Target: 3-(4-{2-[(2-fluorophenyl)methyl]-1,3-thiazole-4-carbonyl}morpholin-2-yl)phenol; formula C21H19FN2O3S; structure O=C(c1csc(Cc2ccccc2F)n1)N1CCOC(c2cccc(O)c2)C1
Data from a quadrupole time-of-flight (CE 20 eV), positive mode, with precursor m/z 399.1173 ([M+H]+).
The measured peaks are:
Product m/z	Int.	Ion
263.065	1.00	C13H12FN2OS+
399.118	0.68	C21H20FN2O3S+
162.092	0.17
220.023	0.15	C11H7FNOS+
264.063	0.15
381.107	0.06	C21H18FN2O2S+
328.080	0.04
238.034	0.03
145.065	0.03
Ion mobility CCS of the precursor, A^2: 195.1
